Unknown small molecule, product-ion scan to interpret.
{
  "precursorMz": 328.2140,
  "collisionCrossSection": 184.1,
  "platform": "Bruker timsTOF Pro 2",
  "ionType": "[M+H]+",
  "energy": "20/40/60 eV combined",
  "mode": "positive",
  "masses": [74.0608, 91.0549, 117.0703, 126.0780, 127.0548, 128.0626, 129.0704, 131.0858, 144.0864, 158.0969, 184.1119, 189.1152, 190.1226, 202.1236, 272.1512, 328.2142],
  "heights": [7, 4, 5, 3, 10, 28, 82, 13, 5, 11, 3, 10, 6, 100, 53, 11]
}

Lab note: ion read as [M+H]+, so M = 328.2140 - 1.0073 = 327.2067 Da.
17 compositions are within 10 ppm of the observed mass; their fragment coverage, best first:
C18H25N5O +2.5 ppm, 98%
C10H27ClFN9 +1.6 ppm, 48%
C11H30N5O4P +9.7 ppm, 36%
C15H26FN5O2 -1.0 ppm, 22%
Checked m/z 74.0608 again - fits C3H8NO+ under C18H25N5O, nothing fits under C10H27ClFN9.
Top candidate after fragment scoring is C18H25N5O at +2.5 ppm with RDBE 9.
With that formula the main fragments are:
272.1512 C14H18N5O+, loss of butene (C4H8)
202.1236 C13H16NO+, loss of C5H10N4
189.1152 C10H13N4+, loss of C8H13NO
158.0969 C11H12N+, loss of C7H14N4O
131.0858 C10H11+, loss of C8H15N5O
129.0704 C10H9+, loss of C8H17N5O
128.0626 C10H8+, loss of C8H18N5O
127.0548 C10H7+, loss of C8H19N5O
74.0608 C3H8NO+, loss of C15H18N4
Substructures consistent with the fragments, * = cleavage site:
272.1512 *n1nnnc1CN1CCOC2(CCc3ccccc32)C1
202.1236 *CN1CCOC2(CCc3ccccc32)C1
131.0858 *CC1(*)CCc2ccccc21
129.0704 *CC1(*)CCc2ccccc21
Structure: c1ccc2c(c1)C1(CC2)CN(Cc2nnnn2C(C)(C)C)CCO1 (C18H25N5O).
